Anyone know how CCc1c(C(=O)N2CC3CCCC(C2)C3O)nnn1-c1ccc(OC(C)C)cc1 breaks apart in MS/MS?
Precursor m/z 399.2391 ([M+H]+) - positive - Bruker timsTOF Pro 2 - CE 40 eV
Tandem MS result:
107.0861:10 108.0454:8 124.1127:8 140.1077:21 148.0768:5 160.0766:16 162.0922:11 174.0919:6 175.0637:8 176.1067:7 188.0712:50 190.0870:100 196.1336:17 202.1231:5 204.1392:10 230.1186:9 232.1335:6 329.1852:8
Ion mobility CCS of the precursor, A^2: 207.3
